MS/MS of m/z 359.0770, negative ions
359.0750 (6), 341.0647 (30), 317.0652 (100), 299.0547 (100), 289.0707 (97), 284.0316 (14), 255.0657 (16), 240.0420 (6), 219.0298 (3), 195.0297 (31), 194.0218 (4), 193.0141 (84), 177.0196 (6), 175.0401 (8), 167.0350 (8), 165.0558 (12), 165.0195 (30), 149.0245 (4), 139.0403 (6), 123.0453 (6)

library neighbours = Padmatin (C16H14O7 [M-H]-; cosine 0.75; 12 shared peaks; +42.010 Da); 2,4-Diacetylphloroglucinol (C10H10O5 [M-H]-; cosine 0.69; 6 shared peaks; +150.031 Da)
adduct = [M-H]-
formula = C18H16O8
precursor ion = C18H15O8-
fragments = 317.0652 C16H13O7-, 299.0547 C16H11O6-, 289.0707 C15H13O6-, 195.0297 C9H7O5-, 193.0141 C9H5O5-
class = O-methylated flavonoids
smiles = COc1cc(O)c2c(c1)OC(c1ccc(O)c(O)c1)C(OC(C)=O)C2=O
name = 3-O-acetylpadmatin
instrument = Orbitrap ID-X
collision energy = 20% (normalized)
